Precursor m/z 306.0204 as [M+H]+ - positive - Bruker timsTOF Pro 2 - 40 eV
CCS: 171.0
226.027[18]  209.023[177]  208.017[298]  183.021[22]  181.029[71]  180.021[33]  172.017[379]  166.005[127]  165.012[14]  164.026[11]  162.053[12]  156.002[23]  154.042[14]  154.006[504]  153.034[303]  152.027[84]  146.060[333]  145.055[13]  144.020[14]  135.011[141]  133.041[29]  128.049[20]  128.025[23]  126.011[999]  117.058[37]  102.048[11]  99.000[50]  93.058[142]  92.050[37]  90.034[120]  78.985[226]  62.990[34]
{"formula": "C11H12ClNO5S", "fragments": "208.017 C10H7ClNO2+; 172.017 C7H7ClNO2+; 154.006 C7H5ClNO+; 146.060 C9H8NO+; 126.011 C6H5ClN+", "smiles": "CC(C(=O)Nc1cc(Cl)cc(C(=O)O)c1)S(C)(=O)=O"}
